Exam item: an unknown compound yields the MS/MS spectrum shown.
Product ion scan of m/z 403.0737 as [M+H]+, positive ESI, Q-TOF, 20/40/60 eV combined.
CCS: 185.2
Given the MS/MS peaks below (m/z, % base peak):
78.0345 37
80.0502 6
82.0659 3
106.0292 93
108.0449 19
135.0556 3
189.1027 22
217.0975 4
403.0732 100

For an [M+H]+ ion, the uncharged species has mass 403.0737 - 1.0073 = 402.0664 Da.
formula_candidates=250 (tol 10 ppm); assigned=C19H16Cl2N4O2; error=+3.5 ppm; rdbe=13
Identify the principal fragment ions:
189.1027 C11H13N2O+, loss of C8H4Cl2N2O
108.0449 C6H6NO+, loss of C13H11Cl2N3O
106.0292 C6H4NO+, loss of C13H13Cl2N3O
80.0502 C5H6N+, loss of C14H11Cl2N3O2
78.0345 C5H4N+, loss of C14H13Cl2N3O2
Assigned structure O=C(c1cccnc1)N1CCC(c2nc(-c3c(Cl)cccc3Cl)no2)CC1; molecular formula C19H16Cl2N4O2.
